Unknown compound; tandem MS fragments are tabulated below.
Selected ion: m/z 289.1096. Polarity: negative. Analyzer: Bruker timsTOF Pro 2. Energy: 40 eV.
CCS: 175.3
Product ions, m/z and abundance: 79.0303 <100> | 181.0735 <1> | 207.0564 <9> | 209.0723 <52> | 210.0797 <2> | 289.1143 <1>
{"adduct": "[M-H]-", "neutral_mass": "290.1168", "fragments": "209.0723 C13H9N2O-; 79.0303 C4H3N2-", "formula": "C17H14N4O", "rdbe": "13", "smiles": "O=C(Nc1ccc(Cc2ccncc2)cc1)c1ccnnc1", "name": "N-{4-[(pyridin-4-yl)methyl]phenyl}pyridazine-4-carboxamide"}
